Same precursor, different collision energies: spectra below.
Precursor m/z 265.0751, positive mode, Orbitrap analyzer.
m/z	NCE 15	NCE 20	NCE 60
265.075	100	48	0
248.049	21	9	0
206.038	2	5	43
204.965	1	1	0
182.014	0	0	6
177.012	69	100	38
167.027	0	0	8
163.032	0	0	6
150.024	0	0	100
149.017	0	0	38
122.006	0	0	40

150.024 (C7H6N2S+) becomes the base peak at high energy, while 265.075 (C11H13N4O2S+) holds that role at low energy.
1. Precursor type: [M+H]+
2. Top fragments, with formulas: 248.049 C11H10N3O2S+, 206.038 C9H8N3OS+, 177.012 C8H5N2OS+, 150.024 C7H6N2S+, 149.017 C7H5N2S+
3. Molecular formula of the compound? C11H12N4O2S
4. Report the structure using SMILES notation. NC(=O)CCNC(=O)c1ccc2nc(N)sc2c1
